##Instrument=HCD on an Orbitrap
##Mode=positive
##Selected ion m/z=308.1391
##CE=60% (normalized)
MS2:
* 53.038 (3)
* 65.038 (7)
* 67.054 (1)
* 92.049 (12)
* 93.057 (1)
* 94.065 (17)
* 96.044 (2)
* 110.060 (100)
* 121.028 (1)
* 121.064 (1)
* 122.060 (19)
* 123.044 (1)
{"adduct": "[M+H]+", "neutral_mass": "307.1321", "candidate_formulas": "C8H15F2N9O2 (+0.5 ppm), C18H17N3O2 (-0.8 ppm), C11H22F4NO2P (-2.0 ppm), C11H14FN9O (+4.2 ppm); 16 CHNOPSFCl formulas within 5 ppm", "formula": "C18H17N3O2", "fragments": "122.060 C7H8NO+; 110.060 C6H8NO+; 94.065 C6H8N+; 92.049 C6H6N+", "groups": "amide; methoxy; benzene ring; pyridine", "name": "N-[(2-METHOXYPYRIDIN-3-YL)METHYL]-N-METHYLISOQUINOLINE-1-CARBOXAMIDE", "smiles": "O(C)c1ncccc1CN(C)C(=O)c1nccc2ccccc12"}
